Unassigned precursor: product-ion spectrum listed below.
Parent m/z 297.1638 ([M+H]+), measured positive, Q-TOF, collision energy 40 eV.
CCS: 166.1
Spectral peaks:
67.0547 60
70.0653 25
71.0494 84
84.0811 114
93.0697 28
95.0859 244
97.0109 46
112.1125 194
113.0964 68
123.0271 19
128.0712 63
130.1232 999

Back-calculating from [M+H]+, 297.1638 - 1.0073 yields a neutral mass of 296.1565 Da.
Formula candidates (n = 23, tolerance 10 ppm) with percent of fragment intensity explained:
C15H24N2O2S +2.3 ppm, 99%
C12H22F2N2O4 +5.9 ppm, 95%
C8H21FN8OS +7.5 ppm, 96%
C15H21FN2O3 +9.8 ppm, 95%
Given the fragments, C15H24N2O2S is the most plausible formula (+2.3 ppm; RDBE 5).
Peak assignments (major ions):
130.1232 C7H16NO+, loss of C8H9NOS
112.1125 C7H14N+, loss of C8H11NO2S
95.0859 C7H11+, loss of C8H14N2O2S
84.0811 C5H10N+, loss of C10H15NO2S; tetrahydropyridinium (piperidine type)
71.0494 C4H7O+, loss of C11H18N2OS
Substructure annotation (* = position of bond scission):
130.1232 *N1CCCCC1CCO
112.1125 *CCC1CCCCN1*
84.0811 *C1CCCCN1*
71.0494 *CC(*)CCO
Name: 2-(2-hydroxyethyl)-N-[3-(thiophen-2-yl)propyl]piperidine-1-carboxamide; Formula: C15H24N2O2S; SMILES: O=C(NCCCc1cccs1)N1CCCCC1CCO
